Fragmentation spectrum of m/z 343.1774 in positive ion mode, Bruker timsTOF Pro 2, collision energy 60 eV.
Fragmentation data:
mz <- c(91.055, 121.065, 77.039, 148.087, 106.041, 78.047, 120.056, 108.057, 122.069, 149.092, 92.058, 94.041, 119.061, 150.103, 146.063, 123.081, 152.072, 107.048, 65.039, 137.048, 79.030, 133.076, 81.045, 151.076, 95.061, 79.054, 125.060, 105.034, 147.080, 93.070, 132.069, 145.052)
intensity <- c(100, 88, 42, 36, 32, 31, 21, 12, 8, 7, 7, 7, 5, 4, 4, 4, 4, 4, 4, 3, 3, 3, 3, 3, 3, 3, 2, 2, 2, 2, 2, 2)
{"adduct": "[M+H]+", "formula": "C18H22N4O3", "smiles": "C(=O)(NCc1cc(OC)ccc1OC)c1ccnc(N2CCCC2)n1"}
